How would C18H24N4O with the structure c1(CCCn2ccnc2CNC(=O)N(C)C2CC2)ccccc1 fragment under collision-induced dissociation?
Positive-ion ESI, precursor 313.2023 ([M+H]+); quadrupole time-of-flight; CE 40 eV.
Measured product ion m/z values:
**tall** 242.130; 199.124; 91.055
**medium** 171.093; 170.086; 95.061; 81.046
**short** 169.077; 130.066; 124.051
Collision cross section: 174.9
